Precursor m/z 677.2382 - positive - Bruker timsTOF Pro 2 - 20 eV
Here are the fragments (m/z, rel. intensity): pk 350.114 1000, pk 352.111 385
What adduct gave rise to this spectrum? [2M+Na]+. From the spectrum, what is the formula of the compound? C16H22ClNO4.
